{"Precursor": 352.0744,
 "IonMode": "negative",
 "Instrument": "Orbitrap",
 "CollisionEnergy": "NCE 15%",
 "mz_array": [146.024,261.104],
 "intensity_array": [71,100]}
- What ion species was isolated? [M+Cl]-
- What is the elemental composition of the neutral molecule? C20H15NO3
- Connectivity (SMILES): O=C(CC1(O)C(=O)Nc2ccccc21)c1ccc2ccccc2c1
